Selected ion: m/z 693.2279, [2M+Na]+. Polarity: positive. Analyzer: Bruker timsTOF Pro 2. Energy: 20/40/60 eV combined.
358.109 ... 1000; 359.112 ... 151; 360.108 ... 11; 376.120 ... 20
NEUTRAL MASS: 335.1191
FORMULA: C17H21NO4S
PRECURSOR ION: C34H42N2NaO8S2+
FRAGMENTS: 358.109 C17H21NNaO4S+
RDBE: 8
